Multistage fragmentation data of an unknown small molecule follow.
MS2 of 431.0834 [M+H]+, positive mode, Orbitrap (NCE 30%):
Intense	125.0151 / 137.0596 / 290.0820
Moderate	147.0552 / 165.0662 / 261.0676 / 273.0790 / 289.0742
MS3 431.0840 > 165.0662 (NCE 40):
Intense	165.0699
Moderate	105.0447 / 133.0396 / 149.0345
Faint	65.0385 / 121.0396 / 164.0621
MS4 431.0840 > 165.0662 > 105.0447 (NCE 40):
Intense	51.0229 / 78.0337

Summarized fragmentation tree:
C21H20ClN2O4S+ -(C13H11ClO2S)-> C8H9N2O2+ -(C2H4O2)-> C6H5N2+
FORMULA	C21H19ClN2O4S
SMILES	COc1cccc(C=NNS(=O)(=O)c2ccccc2)c1OCc1cccc(Cl)c1
